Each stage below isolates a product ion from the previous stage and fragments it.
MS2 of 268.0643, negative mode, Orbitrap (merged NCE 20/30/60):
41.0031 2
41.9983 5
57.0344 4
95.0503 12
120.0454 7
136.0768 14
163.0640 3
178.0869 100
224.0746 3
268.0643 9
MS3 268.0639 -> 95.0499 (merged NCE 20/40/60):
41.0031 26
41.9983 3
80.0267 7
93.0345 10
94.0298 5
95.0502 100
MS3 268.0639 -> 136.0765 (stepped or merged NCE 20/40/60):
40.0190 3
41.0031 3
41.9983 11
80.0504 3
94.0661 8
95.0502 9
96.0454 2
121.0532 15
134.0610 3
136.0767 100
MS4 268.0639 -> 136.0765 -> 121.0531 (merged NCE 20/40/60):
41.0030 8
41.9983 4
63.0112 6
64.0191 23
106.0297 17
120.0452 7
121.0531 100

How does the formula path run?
C12H14NO4S- -(C6H7NO3S)-> C6H7O-
C12H14NO4S- -(C4H4O3S)-> C8H10NO- -(CH3)-> C7H7NO-
1. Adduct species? [M-H]-
2. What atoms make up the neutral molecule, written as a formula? C12H15NO4S
3. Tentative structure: Cc1cc(C(=O)NC2(C(=O)O)CCSC2)c(C)o1
